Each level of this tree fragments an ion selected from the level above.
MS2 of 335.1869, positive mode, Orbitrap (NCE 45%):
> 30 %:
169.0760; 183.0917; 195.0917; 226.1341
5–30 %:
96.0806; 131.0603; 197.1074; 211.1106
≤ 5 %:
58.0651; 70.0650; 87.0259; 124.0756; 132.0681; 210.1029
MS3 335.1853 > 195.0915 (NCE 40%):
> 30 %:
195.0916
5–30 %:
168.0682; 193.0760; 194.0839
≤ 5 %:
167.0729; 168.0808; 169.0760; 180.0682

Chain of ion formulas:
C20H23N4O+ -(C7H12N2O)-> C13H11N2+
Determine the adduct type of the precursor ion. [M+H]+
Molecular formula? C20H22N4O
Which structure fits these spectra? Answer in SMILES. c1cnc2nc(C3CCN(Cc4cc(C5CC5)on4)CC3)ccc2c1
